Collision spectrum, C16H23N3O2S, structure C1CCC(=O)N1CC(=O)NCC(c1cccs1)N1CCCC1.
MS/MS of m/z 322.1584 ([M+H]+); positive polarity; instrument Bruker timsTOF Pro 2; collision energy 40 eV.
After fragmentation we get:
70.066	6	C4H8N+
72.081	4	C4H10N+
97.011	3	C5H5S+
98.060	100	C5H8NO+
126.037	2	C6H8NS+
126.055	14	C6H8NO2+
CCS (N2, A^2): 169.1
